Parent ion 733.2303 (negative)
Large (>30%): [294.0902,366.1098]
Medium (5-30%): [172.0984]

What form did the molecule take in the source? [2M-H]-. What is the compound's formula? C18H22ClNO5. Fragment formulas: 294.0902 C15H17ClNO3-, 172.0984 C8H14NO3-. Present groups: carboxylic acid, amide, benzene ring, aryl chloride. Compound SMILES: O=C(O)CCN(C(=O)C1COc2ccc(Cl)cc2C1)C1CCOCC1. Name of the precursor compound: 3-[1-(6-chloro-3,4-dihydro-2H-1-benzopyran-3-yl)-N-(oxan-4-yl)formamido]propanoic acid. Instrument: Bruker timsTOF Pro 2. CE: 40 eV. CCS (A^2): 261.3.
